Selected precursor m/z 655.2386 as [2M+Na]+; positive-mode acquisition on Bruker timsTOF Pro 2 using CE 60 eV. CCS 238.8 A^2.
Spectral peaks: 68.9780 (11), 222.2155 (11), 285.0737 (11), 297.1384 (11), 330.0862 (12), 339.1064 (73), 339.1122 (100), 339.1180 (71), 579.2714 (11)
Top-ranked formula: C17H20N2O2S. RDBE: 9. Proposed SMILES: O=C(CCc1ccc(O)cc1)N1CCC(c2nccs2)CC1.
